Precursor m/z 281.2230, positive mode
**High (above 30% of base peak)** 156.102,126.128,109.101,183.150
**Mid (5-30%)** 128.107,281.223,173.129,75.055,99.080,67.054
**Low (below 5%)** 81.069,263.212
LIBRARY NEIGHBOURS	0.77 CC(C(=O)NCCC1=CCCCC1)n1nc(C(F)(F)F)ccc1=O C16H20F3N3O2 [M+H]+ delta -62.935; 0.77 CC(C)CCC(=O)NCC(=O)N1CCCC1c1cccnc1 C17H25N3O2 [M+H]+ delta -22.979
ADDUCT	[M+H-H2O]+
NEUTRAL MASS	298.2256
CANDIDATE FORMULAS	C16H30N2O3 (+2.2 ppm), C14H27FN6 (-6.2 ppm), C9H27FN8O2 (+7.3 ppm), C11H28F2N6O (-10.0 ppm); 5 CHNOPSFCl formulas within 10 ppm
FORMULA	C16H30N2O3
PRECURSOR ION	C16H29N2O2+
FRAGMENTS	156.102 C8H14NO2+, 126.128 C8H16N+, 109.101 C8H13+
GROUPS	amide, alcohol
SMILES	CC(C)CCC(=O)NCC(=O)NCC1(O)CCCCCC1
INSTRUMENT	Bruker timsTOF Pro 2
COLLISION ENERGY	20 eV
CCS	175.6
